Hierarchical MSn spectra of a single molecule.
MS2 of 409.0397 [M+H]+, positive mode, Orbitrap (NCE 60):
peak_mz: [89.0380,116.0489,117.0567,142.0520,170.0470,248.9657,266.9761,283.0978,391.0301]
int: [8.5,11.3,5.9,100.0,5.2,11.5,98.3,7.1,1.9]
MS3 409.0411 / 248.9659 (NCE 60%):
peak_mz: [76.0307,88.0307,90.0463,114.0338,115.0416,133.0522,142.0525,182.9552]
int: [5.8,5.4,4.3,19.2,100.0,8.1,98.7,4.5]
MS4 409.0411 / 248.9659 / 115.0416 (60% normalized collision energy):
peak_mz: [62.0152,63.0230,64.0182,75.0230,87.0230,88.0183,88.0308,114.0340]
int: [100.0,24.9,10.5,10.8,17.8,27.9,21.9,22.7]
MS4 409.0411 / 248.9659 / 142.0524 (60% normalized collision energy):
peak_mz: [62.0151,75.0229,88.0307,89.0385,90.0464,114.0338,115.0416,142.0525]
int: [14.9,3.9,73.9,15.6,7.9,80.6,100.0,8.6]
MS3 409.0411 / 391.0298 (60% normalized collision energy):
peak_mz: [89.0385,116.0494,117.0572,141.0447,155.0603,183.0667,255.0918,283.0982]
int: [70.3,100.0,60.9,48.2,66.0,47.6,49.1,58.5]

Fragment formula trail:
C18H14BrN6O+, minus C8H8N4 gives C10H6BrN2O+, minus CBrO gives C9H6N2+
C18H14BrN6O+, minus H2O gives C18H12BrN6+
- Which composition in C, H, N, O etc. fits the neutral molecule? C18H13BrN6O
- Structure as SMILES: O=C(Nc1cn[nH]c1-c1ccccn1)c1ccn(-c2ccc(Br)cc2)n1
